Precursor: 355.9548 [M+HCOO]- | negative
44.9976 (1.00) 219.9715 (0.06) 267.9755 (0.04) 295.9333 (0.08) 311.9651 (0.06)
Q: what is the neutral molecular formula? C13H7Cl2NO2S. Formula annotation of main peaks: 311.9651 C13H8Cl2NO2S-, 295.9333 C12H4Cl2NO2S-, 267.9755 C12H8Cl2NS-. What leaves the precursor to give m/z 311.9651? CO2. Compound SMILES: c1cc(Cl)c(Cl)cc1-c1cc(SC)c(C#N)c(=O)o1. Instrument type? Orbitrap ID-X. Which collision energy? 15% (normalized).
